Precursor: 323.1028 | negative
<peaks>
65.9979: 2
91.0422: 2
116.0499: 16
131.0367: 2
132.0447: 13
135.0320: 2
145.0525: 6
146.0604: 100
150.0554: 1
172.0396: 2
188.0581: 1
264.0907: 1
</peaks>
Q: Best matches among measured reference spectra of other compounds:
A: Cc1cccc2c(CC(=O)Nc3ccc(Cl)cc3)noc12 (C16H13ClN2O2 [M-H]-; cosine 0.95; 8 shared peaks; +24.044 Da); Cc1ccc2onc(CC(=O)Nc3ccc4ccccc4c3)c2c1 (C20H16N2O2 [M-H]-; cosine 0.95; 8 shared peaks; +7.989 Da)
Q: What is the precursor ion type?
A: [M-H]-
Q: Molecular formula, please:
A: C18H16N2O4
Q: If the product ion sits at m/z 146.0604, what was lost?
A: C9H7NO3
Q: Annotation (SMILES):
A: COC(=O)c1cccc(NC(=O)Cc2noc3ccc(C)cc23)c1
Q: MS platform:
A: Orbitrap ID-X
Q: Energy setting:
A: 60% (normalized)
